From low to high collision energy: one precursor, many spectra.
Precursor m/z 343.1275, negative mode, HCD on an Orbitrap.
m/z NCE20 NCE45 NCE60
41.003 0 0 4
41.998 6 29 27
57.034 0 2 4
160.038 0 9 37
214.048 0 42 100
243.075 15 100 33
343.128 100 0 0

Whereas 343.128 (C16H18F3N2O3-) is the most intense fragment under gentle conditions, 214.048 (C10H7F3NO-) prevails under harsh ones.
ADDUCT	[M-H]-
FORMULA	C16H19F3N2O3
SMILES	c1c(NC(=O)C2CN(C(=O)OC(C)(C)C)C2)cccc1C(F)(F)F
